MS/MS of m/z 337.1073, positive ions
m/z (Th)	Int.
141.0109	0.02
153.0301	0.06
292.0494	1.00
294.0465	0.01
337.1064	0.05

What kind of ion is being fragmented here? [M+H]+. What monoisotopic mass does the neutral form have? 336.0989. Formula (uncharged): C15H17ClN4O3. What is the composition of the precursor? C15H18ClN4O3+. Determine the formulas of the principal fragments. 292.0494 C13H11ClN3O3+; 153.0301 C6H5N2O3+. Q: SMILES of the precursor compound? CN(C)Cc1ccc(NC(=O)c2cc(C(=O)O)nn2C)cc1Cl. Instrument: Bruker timsTOF Pro 2. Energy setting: 20 eV. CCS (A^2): 172.1.
